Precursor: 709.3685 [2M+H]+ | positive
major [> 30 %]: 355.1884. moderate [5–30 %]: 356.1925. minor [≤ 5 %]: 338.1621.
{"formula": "C18H22N6O2", "smiles": "c1cccc2c1c(-c1nnc(N3CCOC(CC(N)=O)C3)n1C)cn2C", "instrument": "Bruker timsTOF Pro 2", "collision_energy": "40 eV", "ccs": "259.4"}
